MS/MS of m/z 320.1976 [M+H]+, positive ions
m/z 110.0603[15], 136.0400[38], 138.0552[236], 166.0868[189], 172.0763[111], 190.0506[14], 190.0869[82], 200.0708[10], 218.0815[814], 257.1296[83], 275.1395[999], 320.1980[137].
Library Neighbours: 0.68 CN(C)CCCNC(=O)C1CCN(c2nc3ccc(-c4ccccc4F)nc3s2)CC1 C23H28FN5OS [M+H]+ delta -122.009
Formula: C17H25N3O3
Neutral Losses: C2H7N (dimethylamine or ethylamine) to 275.1395
Groups: amide, tertiary amine, furan
Smiles: CN(C)C(CNC(=O)C1(C(=O)NC2CC2)CCC1)c1ccco1
Name: N1-cyclopropyl-N'1-[2-(dimethylamino)-2-(furan-2-yl)ethyl]cyclobutane-1,1-dicarboxamide
Instrument: Bruker timsTOF Pro 2
Collision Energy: 20 eV
